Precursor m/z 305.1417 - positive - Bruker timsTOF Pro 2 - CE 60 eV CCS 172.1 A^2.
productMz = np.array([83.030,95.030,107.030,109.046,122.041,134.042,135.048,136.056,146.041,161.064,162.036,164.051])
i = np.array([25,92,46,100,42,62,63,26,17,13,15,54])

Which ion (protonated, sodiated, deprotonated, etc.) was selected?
[M+H]+
Possible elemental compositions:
C15H17FN4O2 (+2.9 ppm), C10H23F2N2O4P (-6.3 ppm), C18H24S2 (+8.2 ppm), C12H21FN4O2S (-8.2 ppm), C13H25N2O2PS (-9.9 ppm); 34 CHNOPSFCl formulas within 10 ppm
Molecular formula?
C15H17FN4O2
Translate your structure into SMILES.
CC1CN(C(=O)c2cn(-c3ccc(F)cc3)nn2)CC(C)O1
